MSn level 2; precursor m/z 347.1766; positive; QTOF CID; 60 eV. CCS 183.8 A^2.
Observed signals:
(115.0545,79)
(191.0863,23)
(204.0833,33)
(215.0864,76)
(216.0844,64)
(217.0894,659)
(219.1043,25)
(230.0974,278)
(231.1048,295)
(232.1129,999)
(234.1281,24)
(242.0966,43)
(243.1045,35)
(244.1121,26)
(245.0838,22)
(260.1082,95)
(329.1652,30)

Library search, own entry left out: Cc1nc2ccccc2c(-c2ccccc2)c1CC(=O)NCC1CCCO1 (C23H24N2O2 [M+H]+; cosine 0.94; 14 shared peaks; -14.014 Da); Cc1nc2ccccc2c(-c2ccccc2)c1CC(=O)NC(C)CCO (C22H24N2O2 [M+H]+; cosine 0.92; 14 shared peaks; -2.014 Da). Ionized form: [M+H]+. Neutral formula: C22H22N2O2. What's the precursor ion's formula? C22H23N2O2+. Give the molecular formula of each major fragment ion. 232.1129 C17H14N+, 231.1048 C17H13N+, 217.0894 C16H11N+. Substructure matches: amide, alcohol, benzene ring, pyridine, pyrrolidine. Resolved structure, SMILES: Cc1nc2ccccc2c(-c2ccccc2)c1CC(=O)N1CCC(O)C1.
